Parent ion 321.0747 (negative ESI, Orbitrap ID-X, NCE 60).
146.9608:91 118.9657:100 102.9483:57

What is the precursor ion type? [M+Cl]-. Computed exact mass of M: 286.1053. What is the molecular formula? C13H18O7.
